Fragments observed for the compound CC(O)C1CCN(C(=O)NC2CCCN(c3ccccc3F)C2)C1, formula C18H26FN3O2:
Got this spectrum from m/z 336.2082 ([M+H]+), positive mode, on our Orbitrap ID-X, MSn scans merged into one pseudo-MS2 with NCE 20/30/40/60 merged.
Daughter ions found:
ABUNDANT (>30%): 178.1026 [C11H13FN+]
LESS ABUNDANT (5-30%): 75.0229 [C6H3+], 98.0963 [C6H12N+], 113.0397, 116.1068 [C6H14NO+], 122.0400 [C7H5FN+], 123.0352, 150.0713 [C9H9FN+], 221.1085 [C12H14FN2O+]
LOW ABUNDANCE (<5%): 55.0542 [C4H7+], 69.0698 [C5H9+], 74.0150, 95.0291 [C6H4F+], 109.0448 [C7H6F+], 124.0556 [C7H7FN+], 136.0557 [C8H7FN+]
